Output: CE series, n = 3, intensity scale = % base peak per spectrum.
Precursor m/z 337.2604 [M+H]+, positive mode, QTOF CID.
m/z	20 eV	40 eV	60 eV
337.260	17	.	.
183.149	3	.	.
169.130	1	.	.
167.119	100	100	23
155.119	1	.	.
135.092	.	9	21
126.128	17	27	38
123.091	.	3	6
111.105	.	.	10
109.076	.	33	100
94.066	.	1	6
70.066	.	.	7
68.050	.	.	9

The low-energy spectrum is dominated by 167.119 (C9H15N2O+), the high-energy spectrum by 109.076 (C6H9N2+).
Fragments: 167.119 C9H15N2O+; 135.092 C8H11N2+; 126.128 C8H16N+; 109.076 C6H9N2+
Formula: C18H32N4O2
Smiles: COCCn1nc(C)c(CNC(=O)C(C(C)C)N2CCCC2)c1C
